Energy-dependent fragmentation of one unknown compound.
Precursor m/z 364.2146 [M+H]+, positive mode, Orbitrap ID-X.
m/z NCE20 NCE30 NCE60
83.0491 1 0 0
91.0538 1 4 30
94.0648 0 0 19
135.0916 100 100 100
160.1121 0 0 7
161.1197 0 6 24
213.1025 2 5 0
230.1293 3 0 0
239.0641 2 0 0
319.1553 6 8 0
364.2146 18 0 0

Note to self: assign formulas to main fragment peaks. 135.0916 C8H11N2+; 94.0648 C6H8N+; 91.0538 C7H7+
From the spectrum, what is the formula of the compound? C21H25N5O
Structural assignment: C1Cc2nn(C)cc2C(NC(=O)c2cnn(Cc3ccccc3)c2CC)C1
